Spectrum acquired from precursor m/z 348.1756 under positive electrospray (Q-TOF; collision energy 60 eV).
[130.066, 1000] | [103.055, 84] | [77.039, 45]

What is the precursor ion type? [M+H]+
Top-ranked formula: C18H25N3O2S
Peak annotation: 130.066 C9H8N+, 77.039 C6H5+
Annotation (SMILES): O=S1(=O)CCN(C2CCN(Cc3cccc4[nH]ccc34)CC2)CC1
